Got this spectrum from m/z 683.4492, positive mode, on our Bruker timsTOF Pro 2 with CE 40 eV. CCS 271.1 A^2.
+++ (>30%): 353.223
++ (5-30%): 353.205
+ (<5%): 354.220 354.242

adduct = [2M+Na]+
formula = C20H30N2O2
